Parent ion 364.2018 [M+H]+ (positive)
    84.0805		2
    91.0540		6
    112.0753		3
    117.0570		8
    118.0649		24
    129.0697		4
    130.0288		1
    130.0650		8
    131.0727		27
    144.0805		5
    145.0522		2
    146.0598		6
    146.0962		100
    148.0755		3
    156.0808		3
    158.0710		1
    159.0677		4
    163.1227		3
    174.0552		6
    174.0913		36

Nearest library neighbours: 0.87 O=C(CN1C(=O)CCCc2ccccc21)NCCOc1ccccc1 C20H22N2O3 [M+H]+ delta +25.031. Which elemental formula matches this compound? C22H25N3O2. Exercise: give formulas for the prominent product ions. 174.0913 C11H12NO+; 146.0962 C10H12N+; 131.0727 C9H9N+. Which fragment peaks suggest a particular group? 130.0650 = indolylmethyl (quinolinium). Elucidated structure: CCOc1cccc2[nH]cc(CC(=O)NCC3(c4ccccn4)CCC3)c12. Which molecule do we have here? 2-(4-ethoxy-1H-indol-3-yl)-N-{[1-(pyridin-2-yl)cyclobutyl]methyl}acetamide. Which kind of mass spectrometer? Orbitrap ID-X. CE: 60% (normalized).
